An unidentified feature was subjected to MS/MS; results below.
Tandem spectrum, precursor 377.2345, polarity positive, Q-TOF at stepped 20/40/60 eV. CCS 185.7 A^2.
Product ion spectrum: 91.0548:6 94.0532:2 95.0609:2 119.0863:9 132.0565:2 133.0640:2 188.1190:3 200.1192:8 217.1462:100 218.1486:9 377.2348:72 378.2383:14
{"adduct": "[M+H]+", "formula": "C23H28N4O", "smiles": "CC(C)(CC(=O)N1CCCC(Cc2nnc3ccccn23)C1)c1ccccc1"}
